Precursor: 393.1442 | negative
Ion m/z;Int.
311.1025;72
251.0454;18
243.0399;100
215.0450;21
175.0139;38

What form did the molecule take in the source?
[M-H]-
Calc. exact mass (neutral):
394.1529
Which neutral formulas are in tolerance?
C11H24F2N4O9 (+0.9 ppm), C17H28ClF5S (-1.4 ppm), C17H26Cl2F2N4 (+3.1 ppm), C22H22N2O5 (-3.5 ppm), C10H28ClN6O6P (+4.6 ppm); 71 CHNOPSFCl formulas within 5 ppm
Anyone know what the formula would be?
C22H22N2O5
Name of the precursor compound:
N-{4-methoxy-3-[(3-propoxybenzoyl)amino]phenyl}-2-furamide
2D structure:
C(=O)(Nc1cc(NC(=O)c2ccco2)ccc1OC)c1cccc(OCCC)c1
Which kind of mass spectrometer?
Orbitrap ID-X
Collision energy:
60% (normalized)
